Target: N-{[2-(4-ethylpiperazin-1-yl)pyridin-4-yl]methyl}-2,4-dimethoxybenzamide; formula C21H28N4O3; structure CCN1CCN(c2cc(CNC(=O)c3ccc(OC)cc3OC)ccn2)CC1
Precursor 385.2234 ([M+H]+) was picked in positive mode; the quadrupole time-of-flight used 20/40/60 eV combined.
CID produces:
strong (>30%): 148.088 149.095 165.055 314.151 385.225
medium (5-30%): 174.103 175.110 340.165
weak (<5%): 98.097 121.077 151.039 342.181
CCS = 203.2
